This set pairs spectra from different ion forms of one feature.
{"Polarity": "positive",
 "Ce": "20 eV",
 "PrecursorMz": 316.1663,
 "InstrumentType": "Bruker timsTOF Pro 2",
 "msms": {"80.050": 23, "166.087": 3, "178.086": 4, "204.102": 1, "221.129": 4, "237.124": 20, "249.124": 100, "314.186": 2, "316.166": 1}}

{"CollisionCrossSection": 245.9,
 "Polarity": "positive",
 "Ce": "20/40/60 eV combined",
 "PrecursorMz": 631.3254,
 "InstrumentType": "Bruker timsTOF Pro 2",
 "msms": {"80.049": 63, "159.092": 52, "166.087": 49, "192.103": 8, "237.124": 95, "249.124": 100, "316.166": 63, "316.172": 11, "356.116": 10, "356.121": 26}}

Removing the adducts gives 315.1590 from 316.1663 as [M+H]+, 315.1591 from 631.3254 as [2M+H]+.
Determine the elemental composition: C17H21N3O3
Peak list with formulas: from the [2M+H]+ precursor, 316.166 C17H22N3O3+; 249.124 C13H17N2O3+; 237.124 C12H17N2O3+; 159.092 C10H11N2+; 80.049 C5H6N+
Translate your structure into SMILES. COc1cc(OC)cc(N2CCC(NCc3ccc[nH]3)C2=O)c1
Compound: 1-(3,5-dimethoxyphenyl)-3-{[(1H-pyrrol-2-yl)methyl]amino}pyrrolidin-2-one
